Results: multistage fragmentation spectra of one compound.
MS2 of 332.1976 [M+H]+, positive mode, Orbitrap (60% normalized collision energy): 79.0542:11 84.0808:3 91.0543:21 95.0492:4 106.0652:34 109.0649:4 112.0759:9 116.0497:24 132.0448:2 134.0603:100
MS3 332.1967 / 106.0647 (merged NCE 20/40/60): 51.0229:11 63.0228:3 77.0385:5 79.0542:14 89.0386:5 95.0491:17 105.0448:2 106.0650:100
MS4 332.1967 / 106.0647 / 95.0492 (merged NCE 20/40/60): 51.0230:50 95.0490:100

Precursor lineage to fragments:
C18H26N3O3+, minus C11H18N2O3 gives C7H8N+
{"formula": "C18H25N3O3", "smiles": "CNc1ccccc1C(=O)N1CCC(C(=O)N2CCOCC2)CC1"}
